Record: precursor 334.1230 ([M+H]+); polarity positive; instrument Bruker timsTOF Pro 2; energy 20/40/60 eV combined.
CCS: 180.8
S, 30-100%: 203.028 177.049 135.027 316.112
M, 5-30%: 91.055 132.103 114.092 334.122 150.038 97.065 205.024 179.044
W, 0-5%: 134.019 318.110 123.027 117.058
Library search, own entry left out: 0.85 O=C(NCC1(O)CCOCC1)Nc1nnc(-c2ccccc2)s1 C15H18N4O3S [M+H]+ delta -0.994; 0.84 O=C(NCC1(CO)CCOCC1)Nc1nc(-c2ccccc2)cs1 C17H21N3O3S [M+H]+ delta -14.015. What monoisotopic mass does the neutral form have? 333.1147. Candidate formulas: C13H17F6NO2 (-1.9 ppm), C16H19N3O3S (+3.0 ppm), C10H21F2N3O5S (-3.8 ppm), C10H22Cl2FN5O2 (+6.8 ppm), C8H18ClF2N7O3 (+8.9 ppm); 68 CHNOPSFCl formulas within 10 ppm. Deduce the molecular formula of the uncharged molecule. C16H19N3O3S. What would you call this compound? 1-[(4-hydroxyoxan-4-yl)methyl]-3-(5-phenyl-1,3-thiazol-2-yl)urea. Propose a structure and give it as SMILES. O=C(NCC1(O)CCOCC1)Nc1ncc(-c2ccccc2)s1.
